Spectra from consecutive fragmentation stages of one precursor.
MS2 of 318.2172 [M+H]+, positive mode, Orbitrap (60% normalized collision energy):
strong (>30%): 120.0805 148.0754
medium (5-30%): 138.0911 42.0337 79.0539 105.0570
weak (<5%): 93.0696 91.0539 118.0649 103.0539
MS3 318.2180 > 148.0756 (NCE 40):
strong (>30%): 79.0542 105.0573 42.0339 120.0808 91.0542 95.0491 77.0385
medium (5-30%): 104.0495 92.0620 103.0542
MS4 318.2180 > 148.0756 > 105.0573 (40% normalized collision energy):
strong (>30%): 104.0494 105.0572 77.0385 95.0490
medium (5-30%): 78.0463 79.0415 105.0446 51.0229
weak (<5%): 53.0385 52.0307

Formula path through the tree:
C18H28N3O2+ -(C9H18N2O)-> C9H10NO+ -(C2H3O)-> C7H7N+
Suggest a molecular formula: C18H27N3O2. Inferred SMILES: CN(C)c1cccc(C(=O)N2CCCN(C3CCOC3)CC2)c1.
